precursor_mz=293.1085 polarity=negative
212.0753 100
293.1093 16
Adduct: [M-H]-
Formula: C13H18N4O2S
Fragments: 212.0753 C10H14NO2S-
Smiles: CC(C)c1cccc(S(=O)(=O)N(C)Cc2nnc[nH]2)c1
Instrument: Bruker timsTOF Pro 2
Collision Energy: 20 eV
Ccs: 164.5
